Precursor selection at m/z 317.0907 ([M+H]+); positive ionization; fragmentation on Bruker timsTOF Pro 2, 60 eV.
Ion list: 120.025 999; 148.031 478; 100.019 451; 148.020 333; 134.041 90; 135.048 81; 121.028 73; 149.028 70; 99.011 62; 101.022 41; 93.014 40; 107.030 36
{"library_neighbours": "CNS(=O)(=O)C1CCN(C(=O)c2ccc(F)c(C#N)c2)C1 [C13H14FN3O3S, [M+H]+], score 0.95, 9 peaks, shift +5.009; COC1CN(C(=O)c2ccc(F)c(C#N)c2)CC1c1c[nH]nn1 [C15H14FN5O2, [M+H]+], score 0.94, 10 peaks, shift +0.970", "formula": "C17H11F3N2O", "fragments": "149.028 C8H4FNO+; 148.031 C9H5FO+; 148.020 C8H3FNO+; 135.048 C8H6FN+; 120.025 C7H3FN+; 93.014 C6H2F+", "smiles": "N#Cc1cc(C(=O)N2CCCc3cc(F)cc(F)c32)ccc1F", "name": "5-(6,8-difluoro-1,2,3,4-tetrahydroquinoline-1-carbonyl)-2-fluorobenzonitrile"}
